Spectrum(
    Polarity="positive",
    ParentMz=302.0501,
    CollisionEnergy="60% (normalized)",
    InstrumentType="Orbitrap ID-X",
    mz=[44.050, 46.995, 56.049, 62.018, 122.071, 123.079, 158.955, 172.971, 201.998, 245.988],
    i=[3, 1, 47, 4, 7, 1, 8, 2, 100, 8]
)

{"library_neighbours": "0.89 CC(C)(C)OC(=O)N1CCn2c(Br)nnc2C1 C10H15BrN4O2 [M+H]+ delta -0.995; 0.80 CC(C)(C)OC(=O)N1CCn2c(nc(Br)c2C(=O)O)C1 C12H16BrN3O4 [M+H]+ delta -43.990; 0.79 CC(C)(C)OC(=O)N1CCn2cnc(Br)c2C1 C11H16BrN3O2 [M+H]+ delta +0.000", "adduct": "[M+H]+", "neutral_mass": "301.0426", "formula": "C11H16BrN3O2", "fragments": "245.988 C7H9BrN3O2+; 201.998 C6H9BrN3+; 158.955 C4H4BrN2+; 122.071 C6H8N3+; 56.049 C3H6N+", "smiles": "CC(C)(C)OC(=O)N1CCn2c(Br)cnc2C1"}
